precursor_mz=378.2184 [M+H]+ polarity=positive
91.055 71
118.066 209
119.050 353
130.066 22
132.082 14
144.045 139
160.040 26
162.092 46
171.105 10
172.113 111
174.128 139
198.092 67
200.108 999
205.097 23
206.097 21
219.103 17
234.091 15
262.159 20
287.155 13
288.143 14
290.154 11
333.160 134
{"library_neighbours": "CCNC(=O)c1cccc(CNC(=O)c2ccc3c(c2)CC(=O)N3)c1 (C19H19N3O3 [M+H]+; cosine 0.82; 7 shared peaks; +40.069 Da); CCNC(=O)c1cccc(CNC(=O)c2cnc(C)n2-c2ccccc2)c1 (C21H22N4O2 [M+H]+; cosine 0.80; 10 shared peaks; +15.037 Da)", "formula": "C23H27N3O2", "fragments": "333.160 C21H21N2O2+, 200.108 C13H14NO+, 174.128 C12H16N+, 172.113 C12H14N+, 144.045 C9H6NO+, 119.050 C8H7O+, 118.066 C8H8N+, 91.055 C7H7+", "neutral_losses": "C2H7N (dimethylamine or ethylamine) to 333.160", "diagnostic_ions": "91.055 = benzyl/tropylium", "smiles": "CCNC(=O)c1cccc(CNC(=O)c2cn(CC(C)C)c3ccccc23)c1", "instrument": "Bruker timsTOF Pro 2", "collision_energy": "40 eV", "ccs": "200.6"}
